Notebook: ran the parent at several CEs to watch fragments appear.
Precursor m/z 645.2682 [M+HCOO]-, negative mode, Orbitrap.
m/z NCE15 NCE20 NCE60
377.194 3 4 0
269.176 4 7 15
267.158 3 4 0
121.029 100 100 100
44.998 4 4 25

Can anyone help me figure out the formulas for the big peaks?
121.029 C7H5O2-, 44.998 CHO2-
Q: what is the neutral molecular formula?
C36H40O8
Structure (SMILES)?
c1ccc(C(=O)OC2C(C)CC3(OC(C)=O)C(=O)C(C)C=CC(C)(C)C(=O)CC(OC(=O)c4ccccc4)C(C)=CC23)cc1
